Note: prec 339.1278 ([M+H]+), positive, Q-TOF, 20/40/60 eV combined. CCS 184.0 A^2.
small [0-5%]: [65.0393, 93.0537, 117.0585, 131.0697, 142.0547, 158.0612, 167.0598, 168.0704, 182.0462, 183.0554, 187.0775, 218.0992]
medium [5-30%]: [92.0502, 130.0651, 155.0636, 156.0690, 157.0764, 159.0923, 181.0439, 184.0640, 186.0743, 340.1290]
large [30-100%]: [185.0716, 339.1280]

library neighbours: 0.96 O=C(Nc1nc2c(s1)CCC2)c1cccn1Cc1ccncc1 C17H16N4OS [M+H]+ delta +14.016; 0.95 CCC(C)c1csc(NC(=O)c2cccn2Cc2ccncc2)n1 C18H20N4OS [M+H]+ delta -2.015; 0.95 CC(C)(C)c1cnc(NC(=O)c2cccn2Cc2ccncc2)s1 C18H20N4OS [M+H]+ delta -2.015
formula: C18H18N4OS
precursor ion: C18H19N4OS+
groups: amide, pyridine, thiazole
smiles: O=C(Nc1nc2c(s1)CCCC2)c1cccn1Cc1ccncc1
